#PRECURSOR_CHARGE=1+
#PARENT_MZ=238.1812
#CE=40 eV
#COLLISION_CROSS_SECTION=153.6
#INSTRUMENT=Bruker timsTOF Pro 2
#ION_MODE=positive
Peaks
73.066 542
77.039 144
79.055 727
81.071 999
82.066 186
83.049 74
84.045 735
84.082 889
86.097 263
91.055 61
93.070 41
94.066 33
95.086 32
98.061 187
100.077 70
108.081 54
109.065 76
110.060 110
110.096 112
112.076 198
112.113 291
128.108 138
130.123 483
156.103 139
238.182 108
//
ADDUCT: [M+H-H2O]+
FORMULA: C14H25NO3
GROUPS: amide; alcohol
SMILES: CC1(C)CN(C(=O)CC(C)(O)C2CC2)CCCO1
